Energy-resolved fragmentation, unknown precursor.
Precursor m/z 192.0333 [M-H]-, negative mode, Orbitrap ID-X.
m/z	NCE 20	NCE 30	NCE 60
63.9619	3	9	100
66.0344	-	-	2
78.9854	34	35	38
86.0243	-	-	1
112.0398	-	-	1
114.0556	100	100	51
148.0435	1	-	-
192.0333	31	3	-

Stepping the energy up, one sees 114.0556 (C5H8NO2-) lose its lead to 63.9619 (O2S-).
{"fragments": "114.0556 C5H8NO2-; 78.9854 CH3O2S-; 63.9619 O2S-", "formula": "C6H11NO4S", "name": "1-(methylsulfonyl)pyrrolidine-2-carboxylic acid", "smiles": "CS(=O)(=O)N1CCCC1C(=O)O"}
